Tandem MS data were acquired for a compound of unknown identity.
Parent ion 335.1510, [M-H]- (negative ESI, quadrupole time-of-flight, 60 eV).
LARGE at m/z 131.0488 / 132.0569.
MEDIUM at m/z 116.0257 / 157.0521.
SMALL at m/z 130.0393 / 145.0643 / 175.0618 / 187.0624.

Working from [M-H]-: M = 335.1510 + 1.0073 = 336.1583 Da.
Exam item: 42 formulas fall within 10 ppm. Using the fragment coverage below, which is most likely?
C19H20N4O2 -1.0 ppm, 100%
C14H21ClN8 +1.5 ppm, 100%
C12H20N10S -3.1 ppm, 100%
C15H16N10 +6.9 ppm, 100%
C19H20N4O2 and C15H16N10 explain the fragments about equally well. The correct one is C19H20N4O2 (-1.0 ppm, RDBE 12).
Peak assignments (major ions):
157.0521 C8H5N4-, loss of C11H14O2
132.0569 C7H6N3-, loss of C12H13NO2
131.0488 C9H7O-, loss of C10H12N4O
116.0257 C6H2N3-, loss of C13H17NO2
Portions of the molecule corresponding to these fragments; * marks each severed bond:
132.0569 *c1ccnc2[nH]c(C)nc12
116.0257 *c1nc2c(*)ccnc2[nH]1
Matched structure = (1-{2-methyl-3H-imidazo[4,5-b]pyridine-7-carbonyl}-3-phenylpyrrolidin-3-yl)methanol, C19H20N4O2, Cc1nc2c(C(=O)N3CCC(CO)(c4ccccc4)C3)ccnc2[nH]1
